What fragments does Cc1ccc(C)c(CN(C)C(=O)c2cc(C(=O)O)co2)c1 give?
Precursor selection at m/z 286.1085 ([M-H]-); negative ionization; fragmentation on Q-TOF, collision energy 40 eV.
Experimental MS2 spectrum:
| m/z | rel. int. |
|---|---|
| 105.0712 | 100 |
| 199.1002 | 20 |
| 146.0970 | 16 |
| 130.0668 | 14 |
| 227.0956 | 12 |
| 96.0458 | 8 |
| 65.0029 | 7 |
| 198.0925 | 7 |
| 124.0405 | 6 |
| 174.0924 | 6 |
| 157.1032 | 6 |
| 242.1194 | 6 |
| 172.0776 | 5 |
| 143.0858 | 5 |
| 184.0756 | 5 |
| 109.0168 | 4 |
| 144.0820 | 4 |
| 226.0877 | 4 |
| 145.0660 | 4 |
| 170.0730 | 3 |
